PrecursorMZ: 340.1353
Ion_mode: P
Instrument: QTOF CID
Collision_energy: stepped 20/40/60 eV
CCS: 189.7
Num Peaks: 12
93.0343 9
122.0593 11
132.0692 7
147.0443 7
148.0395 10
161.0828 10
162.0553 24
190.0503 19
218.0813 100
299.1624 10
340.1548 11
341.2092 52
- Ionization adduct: [M+H-NH3]+
- Exact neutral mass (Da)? 356.1536
- Product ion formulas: 218.0813 C12H12NO3+, 190.0503 C10H8NO3+, 162.0553 C9H8NO2+
- What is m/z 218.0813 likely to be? C12H12NO3+
- Assign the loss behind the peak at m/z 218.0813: C8H7F
- Assigned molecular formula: C20H21FN2O3
- Candidate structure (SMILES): C(C)Oc1ccc(NC(=O)C2CCC2c2ccc(F)cc2)c(C(N)=O)c1
